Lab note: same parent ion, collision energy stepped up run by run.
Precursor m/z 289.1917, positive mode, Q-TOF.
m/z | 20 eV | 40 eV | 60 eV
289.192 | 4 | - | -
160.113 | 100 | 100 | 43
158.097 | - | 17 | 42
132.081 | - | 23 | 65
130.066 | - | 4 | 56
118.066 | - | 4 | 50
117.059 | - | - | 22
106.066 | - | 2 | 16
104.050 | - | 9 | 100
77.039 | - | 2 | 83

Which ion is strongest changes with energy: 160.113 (C11H14N+) at the low end, 104.050 (C7H6N+) at the high end.
How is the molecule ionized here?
[M+H]+
Label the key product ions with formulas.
160.113 C11H14N+, 158.097 C11H12N+, 132.081 C9H10N+, 130.066 C9H8N+, 118.066 C8H8N+, 117.059 C8H7N+, 106.066 C7H8N+, 104.050 C7H6N+
State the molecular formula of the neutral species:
C17H24N2O2
2D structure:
CN(CC1(C(=O)O)CC1)C1CCCN(c2ccccc2)C1
